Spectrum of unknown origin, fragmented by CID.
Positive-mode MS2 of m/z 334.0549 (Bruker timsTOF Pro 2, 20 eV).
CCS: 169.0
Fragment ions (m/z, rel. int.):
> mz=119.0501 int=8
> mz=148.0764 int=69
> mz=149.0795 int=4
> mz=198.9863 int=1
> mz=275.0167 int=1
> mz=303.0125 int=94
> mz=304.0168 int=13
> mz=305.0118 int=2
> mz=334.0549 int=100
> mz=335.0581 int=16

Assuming [M+H]+, subtracting the adduct gives 334.0549 - 1.0073 = 333.0476 Da for the neutral.
The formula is C15H16BrN3O (-0.2 ppm, RDBE 9).
Reading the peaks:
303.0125 C14H12BrN2O+, loss of methylamine (CH5N)
148.0764 C9H10NO+, loss of C6H7BrN2
119.0501 C8H7O+, loss of C7H10BrN3
Record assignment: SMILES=O=C(NC)c1cccc(CNc2ncc(C)cc2Br)c1; formula=C15H16BrN3O
